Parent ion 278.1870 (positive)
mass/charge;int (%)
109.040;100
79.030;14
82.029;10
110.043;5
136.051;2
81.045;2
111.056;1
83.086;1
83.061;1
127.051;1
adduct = [M+H]+
candidate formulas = C12H24FN3O3 (-1.6 ppm), C15H23N3O2 (+2.5 ppm), C13H28NO3P (-3.5 ppm), C8H20FN9O (+8.1 ppm), C12H27N3O2S (-9.6 ppm); 8 CHNOPSFCl formulas within 10 ppm
formula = C15H23N3O2
name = N-cyclohexyl-6-methoxy-N-(propan-2-yl)pyrazine-2-carboxamide
smiles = COc1cncc(C(=O)N(C(C)C)C2CCCCC2)n1
instrument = Bruker timsTOF Pro 2
collision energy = 60 eV
ccs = 240.2
